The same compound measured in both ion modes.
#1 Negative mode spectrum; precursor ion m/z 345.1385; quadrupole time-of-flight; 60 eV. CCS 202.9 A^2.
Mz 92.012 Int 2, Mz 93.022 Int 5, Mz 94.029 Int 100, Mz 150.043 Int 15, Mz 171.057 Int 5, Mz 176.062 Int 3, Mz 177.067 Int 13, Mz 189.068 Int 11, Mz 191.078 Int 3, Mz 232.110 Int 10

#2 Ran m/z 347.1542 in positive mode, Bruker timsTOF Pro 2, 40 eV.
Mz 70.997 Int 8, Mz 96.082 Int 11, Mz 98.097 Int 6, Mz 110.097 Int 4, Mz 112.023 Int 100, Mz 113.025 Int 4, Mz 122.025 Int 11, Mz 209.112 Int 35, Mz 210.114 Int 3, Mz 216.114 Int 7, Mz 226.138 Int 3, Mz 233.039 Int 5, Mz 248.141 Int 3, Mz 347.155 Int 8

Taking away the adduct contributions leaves 346.1458 from 345.1385 as [M-H]-; 346.1469 from 347.1542 as [M+H]+.
Identify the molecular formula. C17H22N4O2S. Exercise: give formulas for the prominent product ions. from the [M+H]+ precursor, 216.114 C12H14N3O+, 209.112 C11H17N2S+, 122.025 C6H4NO2+, 112.023 C5H6NS+, 96.082 C6H10N+. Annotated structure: Cc1nc(CN2CCC(CNC(=O)c3cccnc3O)CC2)cs1. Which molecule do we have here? 2-hydroxy-N-({1-[(2-methyl-1,3-thiazol-4-yl)methyl]piperidin-4-yl}methyl)pyridine-3-carboxamide.
